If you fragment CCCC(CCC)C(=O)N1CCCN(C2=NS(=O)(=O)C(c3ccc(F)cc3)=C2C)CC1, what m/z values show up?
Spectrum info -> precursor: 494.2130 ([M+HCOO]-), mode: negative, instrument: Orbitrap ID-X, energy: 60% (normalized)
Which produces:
44.9976 | 100; 98.0717 | 5; 142.1229 | 21; 184.0558 | 5; 229.1135 | 7 C14H14FN2-; 238.0332 | 4; 258.1401 | 11 C15H17FN3-; 265.0441 | 10
